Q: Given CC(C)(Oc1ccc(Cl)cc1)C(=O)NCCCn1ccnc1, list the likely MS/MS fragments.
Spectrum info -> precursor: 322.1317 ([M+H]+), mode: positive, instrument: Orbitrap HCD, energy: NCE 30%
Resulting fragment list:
98.0600 [2]  126.0912 [20]  127.0990 [100]  195.1365 [6]  254.0941 [37]  322.1313 [3]
